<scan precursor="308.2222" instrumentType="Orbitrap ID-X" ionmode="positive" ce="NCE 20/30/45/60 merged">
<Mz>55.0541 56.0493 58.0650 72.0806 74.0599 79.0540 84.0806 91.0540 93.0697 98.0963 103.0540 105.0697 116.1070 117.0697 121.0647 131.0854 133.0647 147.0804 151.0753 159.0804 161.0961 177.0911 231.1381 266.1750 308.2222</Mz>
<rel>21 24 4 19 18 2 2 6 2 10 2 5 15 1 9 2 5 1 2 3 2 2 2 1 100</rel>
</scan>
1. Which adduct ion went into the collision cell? [M+H]+
2. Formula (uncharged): C18H29NO3
3. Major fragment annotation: 72.0806 C4H10N+, 56.0493 C3H6N+, 55.0541 C4H7+
4. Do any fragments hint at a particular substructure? 91.0540 = benzyl/tropylium
5. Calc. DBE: 5
6. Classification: Phenols / Tyrosols and derivatives
7. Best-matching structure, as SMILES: CC(C)NCC(O)COc1ccc(CCOCC2CC2)cc1
8. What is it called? Levobetaxolol
